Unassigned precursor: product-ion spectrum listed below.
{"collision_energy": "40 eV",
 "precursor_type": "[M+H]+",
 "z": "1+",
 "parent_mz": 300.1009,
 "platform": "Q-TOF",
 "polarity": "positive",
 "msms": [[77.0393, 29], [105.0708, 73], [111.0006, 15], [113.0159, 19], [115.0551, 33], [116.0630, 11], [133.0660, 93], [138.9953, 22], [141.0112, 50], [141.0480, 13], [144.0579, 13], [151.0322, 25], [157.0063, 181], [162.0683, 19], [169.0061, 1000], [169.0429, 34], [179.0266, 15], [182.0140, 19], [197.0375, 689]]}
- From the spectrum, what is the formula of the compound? C14H18ClNO4
- Proposed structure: c1c(CN(C)CCC(=O)O)cc(Cl)c2c1OCCCO2
- Known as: 3-{[(9-chloro-3,4-dihydro-2H-1,5-benzodioxepin-7-yl)methyl](methyl)amino}propanoic acid
